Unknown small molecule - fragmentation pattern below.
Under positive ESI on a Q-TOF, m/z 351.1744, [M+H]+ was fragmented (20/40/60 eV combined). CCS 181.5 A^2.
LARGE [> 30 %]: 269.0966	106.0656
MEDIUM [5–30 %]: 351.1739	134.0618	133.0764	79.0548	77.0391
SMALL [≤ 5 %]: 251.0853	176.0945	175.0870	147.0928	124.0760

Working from [M+H]+: M = 351.1744 - 1.0073 = 350.1671 Da.
53 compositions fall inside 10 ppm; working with C18H26N2O3S (+2.0 ppm; RDBE 7).
Observed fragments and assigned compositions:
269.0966 C12H17N2O3S+, loss of C6H10
251.0853 C12H15N2O2S+, loss of C6H12O
176.0945 C10H12N2O+, loss of C8H15O2S
134.0618 C5H12NOS+, loss of C13H15NO2
133.0764 C8H9N2+, loss of C10H18O3S
124.0760 C7H10NO+, loss of C11H17NO2S
106.0656 C7H8N+, loss of C11H19NO3S
79.0548 C6H7+, loss of C12H20N2O3S
77.0391 C6H5+, loss of C12H22N2O3S
These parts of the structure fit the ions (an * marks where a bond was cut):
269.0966 *N(C(=O)c1cc(CC)ccn1)C1CCS(=O)(=O)C1
124.0760 *C(=O)N(*)C1CCCCC1
106.0656 *c1cc(CC)ccn1
Answer: N-cyclohexyl-N-(1,1-dioxo-1lambda6-thiolan-3-yl)-4-ethylpyridine-2-carboxamide; C18H26N2O3S; CCc1ccnc(C(=O)N(C2CCCCC2)C2CCS(=O)(=O)C2)c1
